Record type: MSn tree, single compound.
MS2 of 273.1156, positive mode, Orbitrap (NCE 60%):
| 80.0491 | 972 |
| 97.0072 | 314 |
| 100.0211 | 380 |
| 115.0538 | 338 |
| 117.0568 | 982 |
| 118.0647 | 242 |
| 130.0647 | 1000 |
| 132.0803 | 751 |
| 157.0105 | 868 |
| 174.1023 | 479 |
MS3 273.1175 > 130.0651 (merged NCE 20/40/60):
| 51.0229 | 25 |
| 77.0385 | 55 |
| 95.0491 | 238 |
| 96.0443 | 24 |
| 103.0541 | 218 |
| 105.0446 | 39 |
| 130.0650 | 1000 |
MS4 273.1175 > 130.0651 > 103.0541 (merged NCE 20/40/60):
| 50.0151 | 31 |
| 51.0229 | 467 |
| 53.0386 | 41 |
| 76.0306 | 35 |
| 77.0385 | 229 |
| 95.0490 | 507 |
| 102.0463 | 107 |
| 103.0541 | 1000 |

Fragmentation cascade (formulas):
C14H17N4S+ -(C5H9N3S)-> C9H8N+ -(CHN)-> C8H7+
{"adduct": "[M+H]+", "formula": "C14H16N4S", "smiles": "c1cncc(C2CCCN2c2nc(C3CC3)ns2)c1"}
